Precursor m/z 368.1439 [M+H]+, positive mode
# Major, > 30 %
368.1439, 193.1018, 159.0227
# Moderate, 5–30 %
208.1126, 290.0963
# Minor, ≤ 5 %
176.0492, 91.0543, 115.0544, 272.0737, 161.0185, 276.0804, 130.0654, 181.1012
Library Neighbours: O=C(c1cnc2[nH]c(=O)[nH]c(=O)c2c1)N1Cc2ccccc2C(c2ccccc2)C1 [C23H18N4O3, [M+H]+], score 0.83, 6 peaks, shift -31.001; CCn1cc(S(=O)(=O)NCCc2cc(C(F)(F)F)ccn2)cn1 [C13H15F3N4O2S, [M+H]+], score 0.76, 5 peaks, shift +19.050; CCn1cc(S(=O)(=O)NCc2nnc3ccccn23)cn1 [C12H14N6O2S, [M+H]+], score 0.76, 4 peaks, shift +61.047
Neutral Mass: 367.1354
Candidate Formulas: C10H22N7O6P (-0.8 ppm), C14H26ClF4NOS (+1.8 ppm), C11H23FN7O2PS (+2.9 ppm), C20H21N3O2S (+3.2 ppm), C10H22F4N5O3P (-8.2 ppm); 87 CHNOPSFCl formulas within 10 ppm
Formula: C20H21N3O2S
Fragments: 290.0963 C14H16N3O2S+, 208.1126 C15H14N+, 193.1018 C15H13+
Smiles: Cc1nn(C)cc1S(=O)(=O)N1Cc2ccccc2C(c2ccccc2)C1
Instrument: Bruker timsTOF Pro 2
Collision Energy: 20 eV
Ccs: 178.9
